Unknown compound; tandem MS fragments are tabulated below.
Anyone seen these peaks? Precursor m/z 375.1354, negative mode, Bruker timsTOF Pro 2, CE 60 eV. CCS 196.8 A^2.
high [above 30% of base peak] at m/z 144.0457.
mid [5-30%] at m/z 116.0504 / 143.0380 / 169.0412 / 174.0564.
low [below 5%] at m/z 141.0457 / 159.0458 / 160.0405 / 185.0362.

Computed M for [M-H]-: 375.1354 + 1.0073 = 376.1427
My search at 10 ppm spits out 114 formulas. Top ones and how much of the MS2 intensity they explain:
C15H20N8O2S -0.8 ppm, 100%
C22H20N2O4 +1.0 ppm, 100%
C19H21FN2O5 -2.1 ppm, 100%
C17H21ClN6O2 +3.3 ppm, 100%
Result: C22H20N2O4 (+1.0 ppm, RDBE 14). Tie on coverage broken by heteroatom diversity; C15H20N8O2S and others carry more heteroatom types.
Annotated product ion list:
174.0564 C10H8NO2-, loss of C12H11NO2
169.0412 C10H5N2O-, loss of C12H14O3
144.0457 C9H6NO-, loss of C13H13NO3
143.0380 C9H5NO-, loss of C13H14NO3
116.0504 C8H6N-, loss of C14H13NO4
Which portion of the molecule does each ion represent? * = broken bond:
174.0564 *C(=O)c1c[nH]c(=O)c2ccccc12
144.0457 *c1c[nH]c(=O)c2ccccc12
143.0380 *c1c[nH]c(=O)c2ccccc12
Structure: CCOc1cccc2cc(C(C)NC(=O)c3c[nH]c(=O)c4ccccc34)oc12 (C22H20N2O4).
